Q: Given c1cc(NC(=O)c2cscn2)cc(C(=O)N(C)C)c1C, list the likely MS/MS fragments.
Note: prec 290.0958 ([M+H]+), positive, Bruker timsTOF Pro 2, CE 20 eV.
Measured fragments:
m/z	intensity
245.0388	100
290.0963	15
111.9856	13
247.0361	6
72.0446	3
201.0486	2
